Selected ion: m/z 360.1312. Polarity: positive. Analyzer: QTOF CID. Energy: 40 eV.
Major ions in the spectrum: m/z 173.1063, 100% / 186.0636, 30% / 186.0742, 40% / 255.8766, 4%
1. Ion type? [M+Na]+
2. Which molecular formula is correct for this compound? C19H19N3O3
3. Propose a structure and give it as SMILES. N(CCc1nc2cc(C)ccc2n1C)C(=O)c1ccc(C(=O)O)cc1
